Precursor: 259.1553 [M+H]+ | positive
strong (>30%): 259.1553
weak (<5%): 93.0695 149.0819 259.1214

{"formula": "C14H18N4O", "fragments": "149.0819 C7H9N4+", "smiles": "Cc1nnc(N2C3CCC2CC(O)C3)c(C#N)c1C", "name": "3-{3-hydroxy-8-azabicyclo[3.2.1]octan-8-yl}-5,6-dimethylpyridazine-4-carbonitrile", "instrument": "Orbitrap ID-X", "collision_energy": "NCE 20"}
